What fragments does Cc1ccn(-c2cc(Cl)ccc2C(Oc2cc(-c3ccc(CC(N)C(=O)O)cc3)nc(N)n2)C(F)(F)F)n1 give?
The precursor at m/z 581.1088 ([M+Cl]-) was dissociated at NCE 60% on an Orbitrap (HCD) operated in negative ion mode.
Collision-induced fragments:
68.9953,8 CF3- / 72.0085,20 C2H2NO2- / 81.0452,45 C4H5N2- / 157.0524,52 / 168.0443,12 / 170.0603,53 / 199.0741,63 / 210.0662,100 / 211.0743,12 / 212.0820,74 C12H10N3O- / 225.0697,13 / 227.0927,13
